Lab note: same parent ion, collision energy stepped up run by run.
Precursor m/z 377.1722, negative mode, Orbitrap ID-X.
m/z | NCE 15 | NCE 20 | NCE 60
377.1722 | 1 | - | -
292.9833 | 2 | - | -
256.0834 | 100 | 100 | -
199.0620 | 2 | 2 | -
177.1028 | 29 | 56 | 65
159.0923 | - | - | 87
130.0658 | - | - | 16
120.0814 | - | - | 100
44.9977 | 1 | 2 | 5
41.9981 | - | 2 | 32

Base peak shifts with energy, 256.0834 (C12H10N5O2-) first, then 120.0814 (C8H10N-) at the top of the ramp.
1. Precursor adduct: [M-H]-
2. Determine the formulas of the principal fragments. 256.0834 C12H10N5O2-, 177.1028 C10H13N2O-, 159.0923 C10H11N2-, 130.0658 C9H8N-, 120.0814 C8H10N-, 41.9981 CNO-
3. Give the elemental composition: C20H22N6O2
4. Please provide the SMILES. Cc1cccc(C)c1NC(=O)CNC(=O)NCc1ccnc(-n2ccnc2)c1
